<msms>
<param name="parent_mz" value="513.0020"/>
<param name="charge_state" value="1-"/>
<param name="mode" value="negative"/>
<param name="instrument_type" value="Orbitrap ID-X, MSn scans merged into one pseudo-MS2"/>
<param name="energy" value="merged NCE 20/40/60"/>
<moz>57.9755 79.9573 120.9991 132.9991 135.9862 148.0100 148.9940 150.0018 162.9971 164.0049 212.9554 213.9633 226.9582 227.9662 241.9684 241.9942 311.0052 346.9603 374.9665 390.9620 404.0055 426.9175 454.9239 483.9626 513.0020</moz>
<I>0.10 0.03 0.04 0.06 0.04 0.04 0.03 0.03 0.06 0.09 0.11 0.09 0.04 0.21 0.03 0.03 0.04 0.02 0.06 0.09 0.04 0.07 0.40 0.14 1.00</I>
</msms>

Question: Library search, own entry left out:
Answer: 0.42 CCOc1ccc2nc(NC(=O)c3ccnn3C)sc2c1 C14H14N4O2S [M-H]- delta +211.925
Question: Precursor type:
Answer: [M-H]-
Question: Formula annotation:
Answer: C18H18N4O6S4
Question: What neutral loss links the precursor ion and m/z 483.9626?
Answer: C2H5
Question: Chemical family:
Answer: Organoheterocyclic compounds / Benzothiazoles
Question: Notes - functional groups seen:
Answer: sulfonic acid, benzene ring, thiazole
Question: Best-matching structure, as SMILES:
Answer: O=S(=O)(O)c1ccc2c(c1)sc(=NN=c1sc3cc(S(=O)(=O)O)ccc3n1CC)n2CC
Question: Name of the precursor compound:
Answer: ABTS
